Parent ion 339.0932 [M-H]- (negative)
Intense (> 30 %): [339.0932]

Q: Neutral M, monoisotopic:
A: 340.1005
Q: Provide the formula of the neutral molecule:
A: C14H17FN4O3S
Q: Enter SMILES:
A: NS(=O)(=O)CC1CCCN(C(=O)c2cc3nc[nH]c3cc2F)C1
Q: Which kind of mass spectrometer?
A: Orbitrap ID-X
Q: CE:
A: 20% (normalized)
